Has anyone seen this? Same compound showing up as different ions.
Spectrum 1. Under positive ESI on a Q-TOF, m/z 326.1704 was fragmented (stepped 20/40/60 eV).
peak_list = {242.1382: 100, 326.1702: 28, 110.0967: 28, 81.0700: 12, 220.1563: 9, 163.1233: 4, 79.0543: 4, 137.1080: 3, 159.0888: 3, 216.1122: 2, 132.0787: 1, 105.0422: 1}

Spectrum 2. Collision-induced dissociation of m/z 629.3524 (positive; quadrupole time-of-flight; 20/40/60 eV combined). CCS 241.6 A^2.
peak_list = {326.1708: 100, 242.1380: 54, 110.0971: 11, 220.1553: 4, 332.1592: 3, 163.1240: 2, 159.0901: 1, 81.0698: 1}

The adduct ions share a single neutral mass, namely 303.1812 from 326.1704 as [M+Na]+; 303.1816 from 629.3524 as [2M+Na]+.
{"formula": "C14H21N7O", "fragments": "from the [M+Na]+ precursor, 242.1382 C11H17N5Na+, 220.1563 C11H18N5+, 110.0967 C7H12N+, 81.0700 C6H9+, 79.0543 C6H7+", "smiles": "Cc1nc(C2(NCc3nnnn3C3CC3)CCCCC2)no1"}
